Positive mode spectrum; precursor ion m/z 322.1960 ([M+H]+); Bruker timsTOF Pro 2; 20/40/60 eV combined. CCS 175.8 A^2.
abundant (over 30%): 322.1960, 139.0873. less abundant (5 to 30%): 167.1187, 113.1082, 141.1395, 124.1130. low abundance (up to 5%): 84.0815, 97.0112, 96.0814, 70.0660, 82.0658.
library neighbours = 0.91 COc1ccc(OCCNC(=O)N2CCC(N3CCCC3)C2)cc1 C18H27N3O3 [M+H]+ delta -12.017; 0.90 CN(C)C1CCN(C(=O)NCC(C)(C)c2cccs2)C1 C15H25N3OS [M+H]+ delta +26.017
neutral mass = 321.1875
formula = C17H27N3OS
fragments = 167.1187 C9H15N2O+, 141.1395 C8H17N2+, 139.0873 C7H11N2O+, 124.1130 C8H14N+, 113.1082 C6H13N2+
smiles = CC(CNC(=O)N1CCC(N2CCCC2)C1)Cc1cccs1
